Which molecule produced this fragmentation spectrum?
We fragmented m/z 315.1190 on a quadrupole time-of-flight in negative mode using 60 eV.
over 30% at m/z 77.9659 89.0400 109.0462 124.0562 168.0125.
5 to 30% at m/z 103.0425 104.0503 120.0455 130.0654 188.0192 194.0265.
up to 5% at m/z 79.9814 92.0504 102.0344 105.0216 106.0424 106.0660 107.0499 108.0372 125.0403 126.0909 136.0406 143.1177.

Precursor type [M-H]-; M(neutral) = 315.1190 + 1.0073 = 316.1263 Da.
Searched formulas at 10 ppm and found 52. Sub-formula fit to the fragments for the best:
C14H19ClF2N4 -1.1 ppm, 78%
C14H21FN2O3S +1.8 ppm, 100%
C15H14F2N6 +4.7 ppm, 75%
C17H20N2O2S +5.5 ppm, 81%
m/z 109.0462 unexplained by C17H20N2O2S; explained by C14H21FN2O3S as C7H6F-.
Since C14H21FN2O3S explains more fragment intensity than any rival, it was chosen (+1.8 ppm, RDBE 5).
MS2 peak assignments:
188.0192 C7H7FNO2S-, loss of C7H13NO
168.0125 C7H6NO2S-, loss of C7H14FNO
109.0462 C7H6F-, loss of C7H14N2O3S
89.0400 C7H5-, loss of C7H15FN2O3S
77.9659 NO2S-, loss of C14H20FNO
Fragmentation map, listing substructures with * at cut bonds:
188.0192 *NS(=O)(=O)c1ccc(C)cc1F
168.0125 *NS(=O)(=O)c1ccc(C)cc1*
109.0462 *c1ccc(C)cc1F
89.0400 *c1ccc(C)cc1*
The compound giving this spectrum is N-(butan-2-yl)-2-(2-fluoro-4-methylbenzenesulfonamido)propanamide, C14H21FN2O3S, SMILES CCC(C)NC(=O)C(C)NS(=O)(=O)c1ccc(C)cc1F.
